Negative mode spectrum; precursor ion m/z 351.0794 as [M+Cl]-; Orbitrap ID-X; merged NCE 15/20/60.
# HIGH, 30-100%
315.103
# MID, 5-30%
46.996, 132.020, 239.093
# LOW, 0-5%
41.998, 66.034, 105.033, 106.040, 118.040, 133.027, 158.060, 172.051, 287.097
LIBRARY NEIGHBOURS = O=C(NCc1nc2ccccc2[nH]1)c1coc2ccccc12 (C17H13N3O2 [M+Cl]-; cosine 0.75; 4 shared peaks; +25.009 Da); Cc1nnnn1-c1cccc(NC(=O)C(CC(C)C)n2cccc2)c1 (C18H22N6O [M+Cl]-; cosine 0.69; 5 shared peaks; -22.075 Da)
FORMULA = C14H16N6OS
SMILES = CSCCC(C(=O)Nc1ccn2nnnc2c1)n1cccc1
